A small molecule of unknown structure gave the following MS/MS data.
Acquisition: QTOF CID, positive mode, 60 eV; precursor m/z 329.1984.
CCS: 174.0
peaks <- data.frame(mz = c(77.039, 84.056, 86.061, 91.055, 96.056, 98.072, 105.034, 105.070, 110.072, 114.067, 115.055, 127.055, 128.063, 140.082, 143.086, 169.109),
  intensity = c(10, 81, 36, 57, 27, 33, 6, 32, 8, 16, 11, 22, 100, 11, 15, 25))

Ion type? [M+H]+
Assigned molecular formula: C18H24N4O2
Give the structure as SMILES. CC(CCC(=O)N1CCOC(c2nncn2C)C1)c1ccccc1
Proper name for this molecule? 1-[2-(4-methyl-4H-1,2,4-triazol-3-yl)morpholin-4-yl]-4-phenylpentan-1-one
